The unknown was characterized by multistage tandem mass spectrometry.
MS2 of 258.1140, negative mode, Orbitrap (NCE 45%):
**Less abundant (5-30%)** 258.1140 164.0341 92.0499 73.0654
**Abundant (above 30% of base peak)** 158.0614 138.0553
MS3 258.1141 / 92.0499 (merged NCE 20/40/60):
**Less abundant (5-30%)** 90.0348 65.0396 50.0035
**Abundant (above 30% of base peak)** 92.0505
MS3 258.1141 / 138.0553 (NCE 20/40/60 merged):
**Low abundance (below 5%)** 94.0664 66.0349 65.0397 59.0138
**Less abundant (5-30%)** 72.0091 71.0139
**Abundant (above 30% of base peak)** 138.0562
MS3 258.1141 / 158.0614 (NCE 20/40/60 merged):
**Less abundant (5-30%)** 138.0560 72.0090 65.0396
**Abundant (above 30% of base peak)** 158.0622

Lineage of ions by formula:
C12H17FNO4-, minus C6H11FO4 gives C6H6N-
C12H17FNO4-, minus C5H9FO2 gives C7H8NO2-
C12H17FNO4-, minus C2H9FO3 gives C10H8NO-
Which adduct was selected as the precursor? [M-H]-. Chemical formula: C12H18FNO4. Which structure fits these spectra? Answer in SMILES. CC(C)(C)OC(=O)N1C2CC(F)C(C2)C1C(=O)O.
